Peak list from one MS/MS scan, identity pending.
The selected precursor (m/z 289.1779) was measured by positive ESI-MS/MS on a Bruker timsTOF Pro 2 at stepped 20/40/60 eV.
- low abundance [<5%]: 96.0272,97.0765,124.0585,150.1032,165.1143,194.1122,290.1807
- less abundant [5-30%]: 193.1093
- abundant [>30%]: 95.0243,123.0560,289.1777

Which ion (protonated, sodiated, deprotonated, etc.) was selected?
[M+H]+
Elemental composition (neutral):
C14H20N6O
Annotated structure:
CCn1cc(C(=O)N2CCCCC2c2n[nH]c(C)n2)cn1
